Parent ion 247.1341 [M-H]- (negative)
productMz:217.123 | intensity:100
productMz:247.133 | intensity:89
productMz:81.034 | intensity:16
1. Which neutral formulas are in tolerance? C15H20O3 (+0.5 ppm), C13H22F2S (+1.4 ppm), C8H20N6OS (-2.2 ppm); 6 CHNOPSFCl formulas within 5 ppm
2. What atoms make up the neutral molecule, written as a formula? C15H20O3
3. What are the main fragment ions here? 217.123 C14H17O2-, 81.034 C5H5O-
4. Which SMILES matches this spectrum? CC=CCCc1cc(O)c2c(c1)OC(C)C2CO
5. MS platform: Orbitrap ID-X
6. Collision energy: NCE 20/30/60 merged
